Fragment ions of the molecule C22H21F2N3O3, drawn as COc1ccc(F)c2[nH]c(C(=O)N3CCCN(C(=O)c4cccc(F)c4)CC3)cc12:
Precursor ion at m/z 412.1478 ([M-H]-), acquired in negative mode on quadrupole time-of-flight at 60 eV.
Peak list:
120.0260 4 C7H3FN-
148.0201 7 C8H3FNO-
149.0278 100 C8H4FNO-
164.0514 6 C9H7FNO-
176.0155 5 C9H3FNO2-
176.0511 3 C10H7FNO-
217.0424 4 C11H6FN2O2-
218.0488 7
